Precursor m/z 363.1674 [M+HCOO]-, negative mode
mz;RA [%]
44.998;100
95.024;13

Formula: C16H22N4O3
Rdbe: 8
Smiles: CN1CC(C(=O)NC2CCC(Oc3ncccn3)CC2)CC1=O
Instrument: Orbitrap ID-X
Collision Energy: NCE 60%
